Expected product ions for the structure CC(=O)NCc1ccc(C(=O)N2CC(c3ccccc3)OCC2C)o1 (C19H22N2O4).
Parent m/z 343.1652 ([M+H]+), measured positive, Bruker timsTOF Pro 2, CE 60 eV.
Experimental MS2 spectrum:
96.0444 : 1000
81.0336 : 944
78.0338 : 592
128.0612 : 531
105.0336 : 387
95.0127 : 351
171.0806 : 341
153.0695 : 292
